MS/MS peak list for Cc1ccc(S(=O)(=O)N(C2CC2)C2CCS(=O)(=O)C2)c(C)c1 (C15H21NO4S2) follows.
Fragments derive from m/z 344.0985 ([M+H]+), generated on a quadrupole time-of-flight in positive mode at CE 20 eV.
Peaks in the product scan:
strong (>30%): 169.032 [C8H9O2S+] 105.070 [C8H9+]
medium (5-30%): 174.059 [C7H12NO2S+] 281.095 171.028
